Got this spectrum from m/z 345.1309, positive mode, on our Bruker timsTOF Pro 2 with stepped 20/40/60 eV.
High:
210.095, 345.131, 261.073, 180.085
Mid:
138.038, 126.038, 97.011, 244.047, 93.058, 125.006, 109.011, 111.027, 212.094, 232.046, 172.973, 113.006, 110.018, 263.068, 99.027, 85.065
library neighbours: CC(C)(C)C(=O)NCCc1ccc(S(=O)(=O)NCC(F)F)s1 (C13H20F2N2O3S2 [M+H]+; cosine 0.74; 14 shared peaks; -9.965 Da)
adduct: [M+H]+
formula: C15H24N2O3S2
smiles: CC1CN(S(=O)(=O)c2ccc(CCNC(=O)C(C)(C)C)s2)C1
name: 2,2-dimethyl-N-(2-{5-[(3-methylazetidin-1-yl)sulfonyl]thiophen-2-yl}ethyl)propanamide
